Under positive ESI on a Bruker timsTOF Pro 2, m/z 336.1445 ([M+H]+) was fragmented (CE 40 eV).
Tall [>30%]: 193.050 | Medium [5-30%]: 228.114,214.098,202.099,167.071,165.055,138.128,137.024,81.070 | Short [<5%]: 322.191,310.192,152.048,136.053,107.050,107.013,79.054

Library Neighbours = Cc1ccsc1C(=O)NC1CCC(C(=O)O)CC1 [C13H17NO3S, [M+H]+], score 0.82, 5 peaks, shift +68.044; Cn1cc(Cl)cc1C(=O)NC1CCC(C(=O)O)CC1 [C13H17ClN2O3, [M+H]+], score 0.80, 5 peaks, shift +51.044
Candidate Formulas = C17H21NO6 (+1.0 ppm), C12H21F4NO5 (+4.9 ppm), C15H18FN5O3 (-6.4 ppm), C9H24Cl2FN7O (-9.3 ppm); 50 CHNOPSFCl formulas within 10 ppm
Formula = C17H21NO6
Precursor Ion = C17H22NO6+
Fragments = 214.098 C14H14O2+; 193.050 C10H9O4+; 167.071 C9H11O3+; 165.055 C9H9O3+; 81.070 C6H9+
Rdbe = 8
Smiles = C1CC(NC(=O)c2cc(OC)c3c(c2)OCCO3)CCC1C(=O)O
